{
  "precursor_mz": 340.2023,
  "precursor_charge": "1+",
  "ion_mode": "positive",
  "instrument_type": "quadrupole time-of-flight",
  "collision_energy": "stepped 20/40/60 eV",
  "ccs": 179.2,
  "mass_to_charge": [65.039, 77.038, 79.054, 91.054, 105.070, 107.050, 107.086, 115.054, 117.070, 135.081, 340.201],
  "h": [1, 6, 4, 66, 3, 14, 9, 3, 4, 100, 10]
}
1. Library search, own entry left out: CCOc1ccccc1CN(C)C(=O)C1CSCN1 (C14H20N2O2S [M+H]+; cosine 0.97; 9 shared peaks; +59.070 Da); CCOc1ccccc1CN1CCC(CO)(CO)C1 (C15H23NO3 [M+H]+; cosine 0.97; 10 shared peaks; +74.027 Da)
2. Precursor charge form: [M+H]+
3. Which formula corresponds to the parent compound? C20H25N3O2
4. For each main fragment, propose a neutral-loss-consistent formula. 135.081 C9H11O+, 107.050 C7H7O+, 91.054 C7H7+
5. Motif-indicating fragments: 91.054 = benzyl/tropylium; 77.038 = phenyl
6. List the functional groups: lactam, secondary amine, benzene ring, pyridine
7. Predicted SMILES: CCOc1ccccc1CNCC1CC(=O)N(C)C1c1ccncc1
8. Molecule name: (4S,5R)-4-({[(2-ethoxyphenyl)methyl]amino}methyl)-1-methyl-5-(pyridin-4-yl)pyrrolidin-2-one
